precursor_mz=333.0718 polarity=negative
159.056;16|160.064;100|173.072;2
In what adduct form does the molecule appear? [M-H]-. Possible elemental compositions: C16H15FN2O3S (+1.0 ppm), C13H20Cl2N4S (+1.5 ppm), C11H16ClFN6OS (+3.6 ppm), C13H22ClF3S2 (-3.8 ppm); 49 CHNOPSFCl formulas within 5 ppm. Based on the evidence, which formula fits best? C16H15FN2O3S. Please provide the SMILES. CN1C(=O)Cc2cc(NS(=O)(=O)Cc3ccc(F)cc3)ccc21. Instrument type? Orbitrap ID-X. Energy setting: 60% (normalized).
